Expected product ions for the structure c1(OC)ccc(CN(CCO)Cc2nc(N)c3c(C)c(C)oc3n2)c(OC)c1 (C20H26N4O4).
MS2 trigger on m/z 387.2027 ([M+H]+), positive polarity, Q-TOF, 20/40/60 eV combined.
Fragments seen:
mass_to_charge: [387.204, 151.076, 121.066, 91.055, 77.039]
int: [0.06, 1.00, 0.32, 0.08, 0.03]
Ion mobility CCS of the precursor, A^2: 191.9
